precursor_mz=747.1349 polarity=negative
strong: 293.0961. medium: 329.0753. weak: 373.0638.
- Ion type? [2M-H]-
- Mass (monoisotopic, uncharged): 374.0703
- What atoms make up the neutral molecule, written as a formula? C15H19ClN2O5S
- Instrument: Bruker timsTOF Pro 2
- Energy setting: 60 eV
- CCS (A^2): 257.7
